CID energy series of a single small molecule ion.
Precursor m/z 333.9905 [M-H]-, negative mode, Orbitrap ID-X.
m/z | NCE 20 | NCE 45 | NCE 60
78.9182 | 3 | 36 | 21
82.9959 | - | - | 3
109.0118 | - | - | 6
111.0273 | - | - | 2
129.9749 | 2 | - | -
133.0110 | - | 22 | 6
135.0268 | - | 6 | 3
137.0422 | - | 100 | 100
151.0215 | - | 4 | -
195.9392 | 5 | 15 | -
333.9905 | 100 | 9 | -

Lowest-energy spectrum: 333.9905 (C15H13BrNOS-) on top. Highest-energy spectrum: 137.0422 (C8H9S-) on top.
Annotate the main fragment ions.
195.9392 C7H3BrNO-, 137.0422 C8H9S-, 133.0110 C8H5S-, 78.9182 Br-
Best-fit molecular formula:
C15H14BrNOS
SMILES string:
O=C(Nc1ccc(Br)cc1)c1cc2c(s1)CCCC2
Compound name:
N-(4-bromophenyl)-4,5,6,7-tetrahydro-1-benzothiophene-2-carboxamide
